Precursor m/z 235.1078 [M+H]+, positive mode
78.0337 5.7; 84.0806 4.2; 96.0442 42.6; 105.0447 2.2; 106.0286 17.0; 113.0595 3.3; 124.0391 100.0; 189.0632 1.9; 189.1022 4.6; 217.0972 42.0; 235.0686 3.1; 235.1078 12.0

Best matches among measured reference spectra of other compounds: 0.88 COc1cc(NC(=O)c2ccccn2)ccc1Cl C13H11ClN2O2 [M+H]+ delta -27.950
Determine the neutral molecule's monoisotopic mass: 234.1004
What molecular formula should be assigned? C12H14N2O3
Contained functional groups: carboxylic acid; amide; pyridine; piperidine
What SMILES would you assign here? O=C(O)C1CCCN(C(=O)c2ccccn2)C1
Identity: 1-(pyridine-2-carbonyl)piperidine-3-carboxylic acid
Instrument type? Orbitrap ID-X
Which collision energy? NCE 30
